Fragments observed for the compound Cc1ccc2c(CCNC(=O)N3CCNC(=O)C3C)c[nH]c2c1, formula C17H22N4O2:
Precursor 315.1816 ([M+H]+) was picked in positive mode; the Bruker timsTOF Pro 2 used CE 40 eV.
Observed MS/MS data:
87.093   9 <C4H11N2+>, 113.072   20 <C5H9N2O+>
115.087   3 <C5H11N2O+>, 131.086   3
143.074   30 <C10H9N+>, 157.089   2 <C11H11N+>
158.097   100 <C11H12N+>
